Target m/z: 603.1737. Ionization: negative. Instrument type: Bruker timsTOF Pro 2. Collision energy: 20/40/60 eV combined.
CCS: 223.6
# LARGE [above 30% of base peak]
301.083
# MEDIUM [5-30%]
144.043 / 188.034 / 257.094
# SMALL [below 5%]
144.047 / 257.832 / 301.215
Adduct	[2M-H]-
Formula	C15H14N2O5
Precursor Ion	C30H27N4O10-
Fragments	301.083 C15H13N2O5-, 257.094 C14H13N2O3-, 144.047 C9H6NO-
Smiles	O=C(O)C1COCCN1C(=O)c1coc(-c2ccccc2)n1
Name	4-(2-phenyl-1,3-oxazole-4-carbonyl)morpholine-3-carboxylic acid
